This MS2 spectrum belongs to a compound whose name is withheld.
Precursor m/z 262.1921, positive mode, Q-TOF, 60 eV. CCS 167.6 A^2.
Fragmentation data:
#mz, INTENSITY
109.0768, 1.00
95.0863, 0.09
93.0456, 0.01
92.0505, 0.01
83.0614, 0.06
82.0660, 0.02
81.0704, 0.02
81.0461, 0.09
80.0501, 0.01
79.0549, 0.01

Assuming [M+H]+, subtracting the adduct gives 262.1921 - 1.0073 = 261.1848 Da for the neutral.
5 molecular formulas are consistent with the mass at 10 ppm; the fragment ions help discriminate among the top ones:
C12H24FN3O2 -1.7 ppm, 100%
C15H23N3O +2.7 ppm, 100%
C13H28NO2P -3.6 ppm, 93%
C14H28ClNO -4.3 ppm, 1%
C8H20FN9 +8.6 ppm, 98%
Fragment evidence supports C15H23N3O and C12H24FN3O2 equally; accepted formula C15H23N3O at +2.7 ppm with RDBE 6.
Observed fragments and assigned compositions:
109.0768 C6H9N2+, loss of C9H15NO
95.0863 C7H11+, loss of C8H13N3O
83.0614 C4H7N2+, loss of C11H17NO
81.0461 C4H5N2+, loss of C11H19NO
Q: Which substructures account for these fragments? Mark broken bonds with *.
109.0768 *C(C)c1nccn1C
95.0863 *C1CC2CCC1C2
83.0614 *c1nccn1C
81.0461 *c1nccn1C
Verdict: 2-{bicyclo[2.2.1]heptan-2-yl}-N-[1-(1-methyl-1H-imidazol-2-yl)ethyl]acetamide, formula C15H23N3O, SMILES CC(NC(=O)CC1CC2CCC1C2)c1nccn1C.
